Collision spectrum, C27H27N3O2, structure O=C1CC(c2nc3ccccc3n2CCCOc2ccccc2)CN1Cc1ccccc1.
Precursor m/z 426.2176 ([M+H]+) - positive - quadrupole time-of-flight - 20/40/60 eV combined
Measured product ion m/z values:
• 91.0543 → 1.00 = C7H7+,
• 107.0493 → 0.08 = C7H7O+,
• 120.0809 → 0.17 = C8H10N+,
• 307.1440 → 0.33 = C19H19N2O2+,
• 426.2179 → 0.84 = C27H28N3O2+
